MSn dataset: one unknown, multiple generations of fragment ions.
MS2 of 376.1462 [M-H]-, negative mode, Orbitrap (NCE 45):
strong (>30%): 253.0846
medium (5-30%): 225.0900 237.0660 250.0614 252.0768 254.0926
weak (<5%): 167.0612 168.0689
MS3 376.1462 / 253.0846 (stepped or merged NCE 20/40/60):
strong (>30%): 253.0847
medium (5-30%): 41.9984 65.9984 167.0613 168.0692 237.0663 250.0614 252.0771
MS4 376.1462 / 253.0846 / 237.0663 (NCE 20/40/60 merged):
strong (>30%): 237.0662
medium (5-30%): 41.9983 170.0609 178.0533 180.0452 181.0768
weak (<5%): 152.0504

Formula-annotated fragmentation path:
C22H19FN3O2-, minus C8H8F gives C14H11N3O2-, minus H2N gives C14H9N2O2-
Top-ranked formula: C22H20FN3O2
Which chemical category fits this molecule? Organic acids and derivatives > Carboxylic acids and derivatives > Amino acids, peptides, and analogues
Canonical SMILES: c1ccc2[nH]c(C)c(C3=C(NCCc4ccc(F)cc4)C(=O)N(C)C3=O)c2c1
Compound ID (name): IM-12
